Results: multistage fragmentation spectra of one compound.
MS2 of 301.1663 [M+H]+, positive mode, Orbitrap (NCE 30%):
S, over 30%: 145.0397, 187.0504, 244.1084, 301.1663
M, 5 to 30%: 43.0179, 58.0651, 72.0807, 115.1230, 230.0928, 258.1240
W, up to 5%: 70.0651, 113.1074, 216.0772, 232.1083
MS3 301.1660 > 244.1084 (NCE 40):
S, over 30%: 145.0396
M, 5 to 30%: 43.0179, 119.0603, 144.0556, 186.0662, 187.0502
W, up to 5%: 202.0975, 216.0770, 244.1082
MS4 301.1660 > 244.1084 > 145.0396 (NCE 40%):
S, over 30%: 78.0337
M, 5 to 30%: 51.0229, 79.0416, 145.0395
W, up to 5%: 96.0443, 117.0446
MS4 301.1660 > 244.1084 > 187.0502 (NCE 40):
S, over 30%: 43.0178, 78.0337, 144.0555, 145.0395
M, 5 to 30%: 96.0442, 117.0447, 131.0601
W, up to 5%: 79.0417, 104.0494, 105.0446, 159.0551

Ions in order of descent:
C16H21N4O2+ -(C3H7N)-> C13H14N3O2+ -(C5H9NO)-> C8H5N2O+
C16H21N4O2+ -(C3H7N)-> C13H14N3O2+ -(C3H7N)-> C10H7N2O2+
{"formula": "C16H20N4O2", "smiles": "Cc1onc(-c2cccnc2)c1C(=O)N1CCCN(C)CC1"}
